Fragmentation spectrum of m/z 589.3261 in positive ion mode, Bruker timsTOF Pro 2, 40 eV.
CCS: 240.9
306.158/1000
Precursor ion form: [2M+Na]+
Monoisotopic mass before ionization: 283.1685
Identify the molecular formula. C17H21N3O
